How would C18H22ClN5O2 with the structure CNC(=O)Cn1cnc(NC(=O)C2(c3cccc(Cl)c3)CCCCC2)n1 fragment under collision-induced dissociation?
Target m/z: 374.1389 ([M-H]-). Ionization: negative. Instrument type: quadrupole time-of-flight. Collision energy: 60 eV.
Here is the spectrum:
> 30 %: m/z 109.0147
5–30 %: m/z 123.0303,193.0783
CCS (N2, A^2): 191.8
